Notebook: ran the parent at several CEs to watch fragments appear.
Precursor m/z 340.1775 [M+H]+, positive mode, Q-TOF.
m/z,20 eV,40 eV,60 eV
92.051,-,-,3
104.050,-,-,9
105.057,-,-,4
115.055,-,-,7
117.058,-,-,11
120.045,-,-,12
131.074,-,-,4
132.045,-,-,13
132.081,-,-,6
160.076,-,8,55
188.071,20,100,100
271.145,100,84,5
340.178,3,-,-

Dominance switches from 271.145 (C16H19N2O2+) to 188.071 (C11H10NO2+) across the collision energy range.
formula	C18H21N5O2
smiles	O=C1CCCN1c1ccc(C(=O)N2CCCC2Cn2ccnn2)cc1
